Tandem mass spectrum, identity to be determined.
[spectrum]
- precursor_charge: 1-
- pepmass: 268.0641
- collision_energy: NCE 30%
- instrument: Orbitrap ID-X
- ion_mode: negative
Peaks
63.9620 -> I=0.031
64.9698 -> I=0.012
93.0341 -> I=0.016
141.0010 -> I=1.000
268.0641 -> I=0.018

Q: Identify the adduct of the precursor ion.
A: [M-H]-
Q: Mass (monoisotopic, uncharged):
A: 269.0722
Q: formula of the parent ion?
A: C12H14NO4S-
Q: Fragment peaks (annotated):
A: 141.0010 C6H5O2S-, 63.9620 O2S-
Q: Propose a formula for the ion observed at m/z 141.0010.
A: C6H5O2S-
Q: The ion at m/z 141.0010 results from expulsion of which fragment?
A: C6H9NO2
Q: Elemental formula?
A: C12H15NO4S
Q: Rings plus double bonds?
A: 6
Q: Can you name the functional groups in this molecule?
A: carboxylic acid; sulfonamide; benzene ring; piperidine
Q: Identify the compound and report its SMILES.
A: O=C(O)C1CCCCN1S(=O)(=O)c1ccccc1
